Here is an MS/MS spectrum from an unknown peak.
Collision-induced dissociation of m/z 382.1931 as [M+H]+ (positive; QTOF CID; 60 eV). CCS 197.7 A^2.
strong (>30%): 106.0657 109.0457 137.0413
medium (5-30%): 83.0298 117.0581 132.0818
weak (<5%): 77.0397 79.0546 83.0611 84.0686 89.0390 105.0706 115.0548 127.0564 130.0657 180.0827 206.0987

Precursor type [M+H]+; M(neutral) = 382.1931 - 1.0073 = 381.1858 Da.
A 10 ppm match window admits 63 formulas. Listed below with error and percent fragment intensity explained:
C15H24FN9S -0.3 ppm, 100%
C22H24FN3O2 +1.5 ppm, 100%
C19H25F2N3O3 -1.5 ppm, 100%
C12H22F3N9O2 +2.5 ppm, 100%
C15H21F2N9O +5.5 ppm, 100%
Explained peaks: C22H24FN3O2 ties C15H24FN9S. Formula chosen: C22H24FN3O2 (+1.5 ppm, RDBE 12).
Given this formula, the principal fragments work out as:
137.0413 C8H6FO+, loss of C14H19N3O
109.0457 C7H6F+, loss of C15H19N3O2; fluorobenzyl
Which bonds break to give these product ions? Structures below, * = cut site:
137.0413 *C(=O)c1ccc(C)c(F)c1
109.0457 *c1ccc(C)c(F)c1
Annotation: Cc1ccc(C(=O)N2CCN(C3CCc4ccccc4NC3=O)CC2)cc1F, C22H24FN3O2
